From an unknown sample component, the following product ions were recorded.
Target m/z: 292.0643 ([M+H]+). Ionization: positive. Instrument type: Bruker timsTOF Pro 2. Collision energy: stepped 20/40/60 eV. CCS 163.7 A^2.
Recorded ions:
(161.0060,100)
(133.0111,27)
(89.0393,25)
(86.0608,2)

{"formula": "C14H13NO4S", "smiles": "O=C(O)C1COCCN1C(=O)c1cc2ccccc2s1"}
